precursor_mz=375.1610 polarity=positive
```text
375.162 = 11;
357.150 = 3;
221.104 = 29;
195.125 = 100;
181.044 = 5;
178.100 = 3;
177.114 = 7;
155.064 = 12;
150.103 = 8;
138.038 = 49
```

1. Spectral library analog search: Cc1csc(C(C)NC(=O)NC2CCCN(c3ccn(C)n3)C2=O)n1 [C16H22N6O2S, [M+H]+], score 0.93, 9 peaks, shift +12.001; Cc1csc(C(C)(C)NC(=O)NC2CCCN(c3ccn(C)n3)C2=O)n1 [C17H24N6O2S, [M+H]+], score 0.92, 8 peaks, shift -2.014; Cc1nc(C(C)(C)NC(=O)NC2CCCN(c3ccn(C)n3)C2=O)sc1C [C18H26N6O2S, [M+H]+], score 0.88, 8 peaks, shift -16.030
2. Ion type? [M+H]+
3. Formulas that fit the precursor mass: C15H16F2N10 (+2.6 ppm), C17H22N6O2S (+3.3 ppm), C11H27N4O8P (-7.8 ppm), C11H27FN6O3S2 (-8.8 ppm); 100 CHNOPSFCl formulas within 10 ppm
4. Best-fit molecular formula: C17H22N6O2S
5. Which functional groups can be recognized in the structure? lactam; urea; pyrazole; thiazole
6. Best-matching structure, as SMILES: Cn1ccc(N2CCCC(NC(=O)NC(c3nccs3)C3CC3)C2=O)n1
7. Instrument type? Bruker timsTOF Pro 2
8. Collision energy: 20 eV
9. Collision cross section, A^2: 189.2
